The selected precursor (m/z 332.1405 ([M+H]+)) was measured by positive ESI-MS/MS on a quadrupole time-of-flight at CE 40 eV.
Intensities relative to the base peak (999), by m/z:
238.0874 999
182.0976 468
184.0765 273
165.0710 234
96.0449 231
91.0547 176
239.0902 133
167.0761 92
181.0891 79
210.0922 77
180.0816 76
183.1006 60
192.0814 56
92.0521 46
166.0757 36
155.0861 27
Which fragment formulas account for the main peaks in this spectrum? 238.0874 C15H12NO2+; 210.0922 C14H12NO+; 192.0814 C14H10N+; 182.0976 C13H12N+; 181.0891 C13H11N+; 180.0816 C13H10N+; 91.0547 C7H7+. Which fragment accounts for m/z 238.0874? C15H12NO2+. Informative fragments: 91.0547 = benzyl/tropylium. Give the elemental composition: C20H17N3O2. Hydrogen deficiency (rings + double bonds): 14. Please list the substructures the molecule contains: amide, benzene ring, pyridine. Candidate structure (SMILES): O=C(Cc1ccccc1)Nc1cccc(C(=O)Nc2ccccn2)c1. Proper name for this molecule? 3-(2-phenylacetamido)-N-(pyridin-2-yl)benzamide.
